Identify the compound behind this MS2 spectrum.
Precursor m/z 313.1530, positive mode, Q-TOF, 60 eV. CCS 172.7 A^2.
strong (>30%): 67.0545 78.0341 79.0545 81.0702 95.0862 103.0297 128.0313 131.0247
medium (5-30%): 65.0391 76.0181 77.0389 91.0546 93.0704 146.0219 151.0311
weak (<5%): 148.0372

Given [M+H]+, one obtains M = 313.1530 - 1.0073 = 312.1457 Da.
10 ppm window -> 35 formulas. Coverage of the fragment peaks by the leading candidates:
C11H17FN8O2 -0.4 ppm, 99%
C16H19F3N2O +2.5 ppm, 100%
C14H16N8O +3.3 ppm, 100%
C11H20N8OS -7.5 ppm, 97%
Coverage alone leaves C16H19F3N2O and C14H16N8O tied. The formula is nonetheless C16H19F3N2O (+2.5 ppm, RDBE 7).
Which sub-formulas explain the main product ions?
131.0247 C7H3N2O+, loss of C9H17F3
95.0862 C7H11+, loss of C9H9F3N2O
81.0702 C6H9+, loss of C10H11F3N2O
79.0545 C6H7+, loss of C10H13F3N2O
67.0545 C5H7+, loss of C11H13F3N2O
What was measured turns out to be O=C(NCCC1CC2CCC1C2)c1cccnc1C(F)(F)F, i.e. C16H19F3N2O.
